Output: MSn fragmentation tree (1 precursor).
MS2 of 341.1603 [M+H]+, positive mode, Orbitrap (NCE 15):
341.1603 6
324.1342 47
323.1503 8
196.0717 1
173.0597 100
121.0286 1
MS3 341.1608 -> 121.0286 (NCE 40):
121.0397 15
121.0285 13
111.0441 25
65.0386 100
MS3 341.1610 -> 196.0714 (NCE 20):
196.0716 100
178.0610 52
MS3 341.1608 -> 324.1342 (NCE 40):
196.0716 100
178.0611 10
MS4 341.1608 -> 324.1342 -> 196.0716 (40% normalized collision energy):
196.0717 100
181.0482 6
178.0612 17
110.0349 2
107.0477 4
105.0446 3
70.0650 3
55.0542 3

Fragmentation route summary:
C18H21N4O3+ -(C11H16N4O)-> C7H5O2+
C18H21N4O3+ -(H3N)-> C18H18N3O3+
Elemental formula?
C18H20N4O3
Write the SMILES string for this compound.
[nH]1nc(C(N)=O)c(NC(=O)c2ccc(OCCC#C)cc2)c1C(C)C
